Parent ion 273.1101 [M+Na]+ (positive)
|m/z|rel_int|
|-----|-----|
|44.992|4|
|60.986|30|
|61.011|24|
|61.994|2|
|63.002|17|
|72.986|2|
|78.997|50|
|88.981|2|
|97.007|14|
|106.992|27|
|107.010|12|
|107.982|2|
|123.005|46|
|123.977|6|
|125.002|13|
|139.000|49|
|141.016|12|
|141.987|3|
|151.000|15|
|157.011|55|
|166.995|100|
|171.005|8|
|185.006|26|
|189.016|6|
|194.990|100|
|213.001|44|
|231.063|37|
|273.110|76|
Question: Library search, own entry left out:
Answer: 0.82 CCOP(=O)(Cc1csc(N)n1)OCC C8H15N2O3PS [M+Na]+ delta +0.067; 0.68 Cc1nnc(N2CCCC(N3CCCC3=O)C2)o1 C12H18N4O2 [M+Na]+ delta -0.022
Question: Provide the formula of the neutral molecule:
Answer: C14H18O4
Question: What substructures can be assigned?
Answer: ester; benzene ring
Question: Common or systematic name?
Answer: Diisopropyl phthalate
Question: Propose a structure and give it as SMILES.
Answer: CC(C)OC(=O)c1ccccc1C(=O)OC(C)C
Question: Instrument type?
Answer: Orbitrap ID-X, MSn scans merged into one pseudo-MS2
Question: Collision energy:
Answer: merged NCE 20/30/40/60
